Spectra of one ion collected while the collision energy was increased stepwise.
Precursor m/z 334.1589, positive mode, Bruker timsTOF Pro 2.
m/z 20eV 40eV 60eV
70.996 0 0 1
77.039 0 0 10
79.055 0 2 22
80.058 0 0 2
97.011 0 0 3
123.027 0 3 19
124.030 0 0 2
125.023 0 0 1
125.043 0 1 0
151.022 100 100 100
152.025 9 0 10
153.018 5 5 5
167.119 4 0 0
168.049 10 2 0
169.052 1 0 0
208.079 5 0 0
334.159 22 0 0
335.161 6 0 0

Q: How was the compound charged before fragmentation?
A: [M+H]+
Q: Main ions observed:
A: 168.049 C8H10NOS+, 151.022 C8H7OS+, 123.027 C7H7S+
Q: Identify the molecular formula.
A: C17H23N3O2S
Q: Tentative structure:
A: c1c(C(=O)NC(C)(C)c2noc(C(C)(C)C)n2)sc2c1CCC2
Q: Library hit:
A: N-[2-(5-tert-butyl-1,2,4-oxadiazol-3-yl)propan-2-yl]-4H,5H,6H-cyclopenta[b]thiophene-2-carboxamide
